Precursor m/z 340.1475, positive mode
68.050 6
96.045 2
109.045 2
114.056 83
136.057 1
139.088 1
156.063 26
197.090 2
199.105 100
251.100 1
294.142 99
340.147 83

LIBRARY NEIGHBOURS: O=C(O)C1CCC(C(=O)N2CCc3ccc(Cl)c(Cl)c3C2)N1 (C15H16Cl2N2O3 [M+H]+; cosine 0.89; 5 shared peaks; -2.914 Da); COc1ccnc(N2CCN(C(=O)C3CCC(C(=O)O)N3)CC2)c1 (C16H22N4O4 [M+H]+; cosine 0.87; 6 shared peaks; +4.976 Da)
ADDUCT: [M+H]+
CANDIDATE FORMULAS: C16H19F2N3O3 (+2.3 ppm), C16H22FN3O2S (-4.3 ppm), C10H22ClN7O4 (-5.8 ppm), C21H19F2NO (-9.6 ppm); 48 CHNOPSFCl formulas within 10 ppm
FORMULA: C16H19F2N3O3
FRAGMENTS: 294.142 C15H18F2N3O+; 199.105 C10H13F2N2+; 156.063 C8H8F2N+; 114.056 C5H8NO2+; 68.050 C4H6N+
DIAGNOSTIC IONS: 109.045 = fluorobenzyl
SMILES: O=C(O)C1CCC(C(=O)N2CCN(c3cc(F)ccc3F)CC2)N1
INSTRUMENT: Bruker timsTOF Pro 2
COLLISION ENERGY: stepped 20/40/60 eV
CCS: 180.4
